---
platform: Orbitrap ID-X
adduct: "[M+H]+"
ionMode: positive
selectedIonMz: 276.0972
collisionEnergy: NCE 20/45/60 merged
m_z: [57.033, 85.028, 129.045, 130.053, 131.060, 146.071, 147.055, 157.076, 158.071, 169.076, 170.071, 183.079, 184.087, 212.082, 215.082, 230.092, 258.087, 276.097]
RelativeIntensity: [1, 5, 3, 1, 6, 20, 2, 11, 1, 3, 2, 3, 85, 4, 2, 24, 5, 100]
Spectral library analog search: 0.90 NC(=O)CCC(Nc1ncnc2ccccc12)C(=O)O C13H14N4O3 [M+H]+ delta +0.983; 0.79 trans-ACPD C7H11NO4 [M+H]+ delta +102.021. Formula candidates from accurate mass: C11H15F2N3OS (-1.7 ppm), C13H13N3O4 (-2.5 ppm), C13H19ClFNS (-4.2 ppm); 11 CHNOPSFCl formulas within 5 ppm. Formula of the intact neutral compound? C13H13N3O4. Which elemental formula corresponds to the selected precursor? C13H14N3O4+. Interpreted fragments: 230.092 C12H12N3O2+; 184.087 C11H10N3+; 146.071 C8H8N3+. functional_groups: carboxylic acid, benzene ring, pyrimidine. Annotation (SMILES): O=C(O)CCC(Nc1ncnc2ccccc12)C(=O)O.
